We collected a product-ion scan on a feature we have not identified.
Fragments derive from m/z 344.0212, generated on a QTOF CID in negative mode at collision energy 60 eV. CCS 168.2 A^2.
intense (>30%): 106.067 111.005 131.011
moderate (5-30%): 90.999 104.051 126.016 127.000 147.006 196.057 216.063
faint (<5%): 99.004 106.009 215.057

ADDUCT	[M-H]-
FORMULA	C14H10F3NO4S
SMILES	OC(=O)c1cc(NS(=O)(=O)c2cc(F)c(F)cc2F)ccc1C
NAME	2-methyl-5-(2,4,5-trifluorobenzenesulfonamido)benzoic acid
